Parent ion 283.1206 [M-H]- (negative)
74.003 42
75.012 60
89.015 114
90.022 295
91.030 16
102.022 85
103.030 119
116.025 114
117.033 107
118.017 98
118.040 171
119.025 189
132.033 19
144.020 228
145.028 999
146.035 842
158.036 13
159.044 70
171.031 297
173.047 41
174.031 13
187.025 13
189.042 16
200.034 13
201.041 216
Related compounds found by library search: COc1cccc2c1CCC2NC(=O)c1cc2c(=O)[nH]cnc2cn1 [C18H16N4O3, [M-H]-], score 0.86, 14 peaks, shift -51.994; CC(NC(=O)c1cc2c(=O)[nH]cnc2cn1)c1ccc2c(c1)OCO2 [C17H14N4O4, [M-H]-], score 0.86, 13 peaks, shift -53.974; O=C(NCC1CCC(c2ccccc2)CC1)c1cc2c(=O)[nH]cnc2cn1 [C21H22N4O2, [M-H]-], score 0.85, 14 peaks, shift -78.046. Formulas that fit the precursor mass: C9H22Cl2N6 (-1.5 ppm), C15H16N4O2 (+1.9 ppm), C12H22F2O3S (+7.4 ppm), C9H21ClN4O4 (+9.7 ppm); 25 CHNOPSFCl formulas within 10 ppm. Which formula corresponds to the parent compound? C15H16N4O2. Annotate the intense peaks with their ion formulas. 201.041 C9H5N4O2-, 173.047 C8H5N4O-, 171.031 C8H3N4O-, 146.035 C7H4N3O-, 144.020 C7H2N3O-, 118.040 C6H4N3-, 116.025 C6H2N3-. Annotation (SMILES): O=C(NCC1(C2CC2)CC1)c1cc2c(=O)[nH]cnc2cn1. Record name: N-({[1,1'-bi(cyclopropane)]-1-yl}methyl)-4-oxo-3H,4H-pyrido[3,4-d]pyrimidine-6-carboxamide. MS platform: Bruker timsTOF Pro 2. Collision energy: 60 eV. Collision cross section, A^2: 172.9.
